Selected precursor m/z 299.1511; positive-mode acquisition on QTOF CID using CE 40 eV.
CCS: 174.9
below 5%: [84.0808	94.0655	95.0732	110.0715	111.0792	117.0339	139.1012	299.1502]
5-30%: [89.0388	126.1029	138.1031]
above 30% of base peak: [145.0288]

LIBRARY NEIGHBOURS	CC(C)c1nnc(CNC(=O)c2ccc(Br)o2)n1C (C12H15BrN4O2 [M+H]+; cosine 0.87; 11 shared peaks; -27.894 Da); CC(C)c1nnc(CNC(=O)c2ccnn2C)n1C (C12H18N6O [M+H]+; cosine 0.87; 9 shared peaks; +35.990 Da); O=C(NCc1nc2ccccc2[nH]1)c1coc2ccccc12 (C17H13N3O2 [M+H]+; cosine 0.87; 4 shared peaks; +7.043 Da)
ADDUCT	[M+H]+
CANDIDATE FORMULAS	C13H19FN4O3 (-1.0 ppm), C16H18N4O2 (+2.8 ppm), C12H23FO7 (+3.5 ppm); 28 CHNOPSFCl formulas within 10 ppm
FORMULA	C16H18N4O2
RDBE	10
SMILES	CC(C)c1nnc(CNC(=O)c2coc3ccccc23)n1C
